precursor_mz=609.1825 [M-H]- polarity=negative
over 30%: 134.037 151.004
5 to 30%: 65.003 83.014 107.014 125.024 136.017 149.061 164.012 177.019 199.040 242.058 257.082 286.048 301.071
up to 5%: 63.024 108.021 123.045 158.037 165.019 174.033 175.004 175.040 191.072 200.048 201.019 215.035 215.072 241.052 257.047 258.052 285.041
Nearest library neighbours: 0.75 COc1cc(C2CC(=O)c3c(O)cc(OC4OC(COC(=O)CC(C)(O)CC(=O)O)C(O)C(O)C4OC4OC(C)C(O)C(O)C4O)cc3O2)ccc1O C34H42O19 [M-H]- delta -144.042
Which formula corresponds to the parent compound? C28H34O15
Major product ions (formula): 164.012 C8H4O4-; 151.004 C7H3O4-; 134.037 C8H6O2-
Rings/DBs: 12
Superclass/class: Flavonoid glycosides
Give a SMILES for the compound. COc1cc(C2CC(=O)c3c(O)cc(OC4OC(CO)C(O)C(O)C4OC4OC(C)C(O)C(O)C4O)cc3O2)ccc1O
Instrument: Orbitrap ID-X
Energy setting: NCE 60%
